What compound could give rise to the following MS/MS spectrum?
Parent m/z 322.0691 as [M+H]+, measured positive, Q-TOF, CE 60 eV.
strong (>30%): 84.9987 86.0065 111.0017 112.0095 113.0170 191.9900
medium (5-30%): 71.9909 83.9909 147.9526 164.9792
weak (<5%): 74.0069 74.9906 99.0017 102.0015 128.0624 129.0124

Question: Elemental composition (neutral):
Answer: C14H15N3O2S2
Question: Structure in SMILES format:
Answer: c1ccccc1C1=CCN(c2ncc(S(N)(=O)=O)s2)CC1
Question: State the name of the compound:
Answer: 2-(4-phenyl-1,2,3,6-tetrahydropyridin-1-yl)-1,3-thiazole-5-sulfonamide
